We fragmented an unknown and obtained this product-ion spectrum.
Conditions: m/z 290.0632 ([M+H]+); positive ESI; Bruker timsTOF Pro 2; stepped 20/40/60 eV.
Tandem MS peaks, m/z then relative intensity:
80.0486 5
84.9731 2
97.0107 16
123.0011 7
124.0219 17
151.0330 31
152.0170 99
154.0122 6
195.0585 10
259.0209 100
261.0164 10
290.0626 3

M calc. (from [M+H]+): 290.0632 - 1.0073 = 289.0559 Da
Candidates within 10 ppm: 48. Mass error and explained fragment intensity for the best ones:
C8H9F2N7OS +0.7 ppm, 97%
C10H15N3O3S2 +1.5 ppm, 97%
C10H13ClFN5S -1.7 ppm, 97%
C7H11ClF3N5O2 +2.0 ppm, 97%
C6H11F3N5O3P +2.6 ppm, 97%
Fragments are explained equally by C10H15N3O3S2 and C8H9F2N7OS; identified formula C10H15N3O3S2 (+1.5 ppm, RDBE 5).
Taking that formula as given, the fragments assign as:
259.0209 C9H11N2O3S2+, loss of methylamine (CH5N)
195.0585 C9H11N2OS+, loss of CH5NO2S
152.0170 C7H6NOS+, loss of C3H10N2O2S
151.0330 C7H7N2S+, loss of C3H9NO3S
124.0219 C6H6NS+, loss of C4H10N2O3S
123.0011 C5H3N2S+, loss of C5H13NO3S
The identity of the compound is CNS(=O)(=O)CCNC(=O)c1csc(C2CC2)n1, formula C10H15N3O3S2.
